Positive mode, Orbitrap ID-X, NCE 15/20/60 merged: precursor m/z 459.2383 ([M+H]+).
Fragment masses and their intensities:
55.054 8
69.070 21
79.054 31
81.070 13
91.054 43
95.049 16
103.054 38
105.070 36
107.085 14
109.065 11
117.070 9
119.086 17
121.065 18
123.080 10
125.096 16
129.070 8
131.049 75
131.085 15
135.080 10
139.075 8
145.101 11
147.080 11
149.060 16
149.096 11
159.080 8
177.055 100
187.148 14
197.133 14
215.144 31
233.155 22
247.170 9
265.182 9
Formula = C26H34O7
Class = Fatty acids and conjugates
Smiles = COC1C(OC(=O)C=CC=CC=CC=CC(=O)O)CCC2(CO2)C1C1(C)OC1CC=C(C)C
Name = fumagillin
Reported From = Aspergillus fumigatus, Aspergillus terreus
